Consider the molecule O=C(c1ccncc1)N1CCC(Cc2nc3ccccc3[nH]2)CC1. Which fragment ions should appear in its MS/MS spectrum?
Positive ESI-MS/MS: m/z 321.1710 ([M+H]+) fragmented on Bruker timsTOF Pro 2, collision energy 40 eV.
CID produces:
106.0293:100[C6H4NO+] 199.1236:85[C13H15N2+] 321.1715:54[C19H21N4O+] 132.0687:49[C8H8N2+] 78.0347:36[C5H4N+] 133.0760:20[C8H9N2+] 131.0610:15[C8H7N2+] 171.0926:12[C11H11N2+] 145.0765:12[C9H9N2+] 80.0502:9[C5H6N+] 189.1031:8[C11H13N2O+] 135.0561:8[C7H7N2O+] 82.0660:7[C5H8N+] 187.1238:6[C12H15N2+] 184.0997:5[C12H12N2+] 169.0769:4[C11H9N2+]
Ion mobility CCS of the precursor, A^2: 177.8
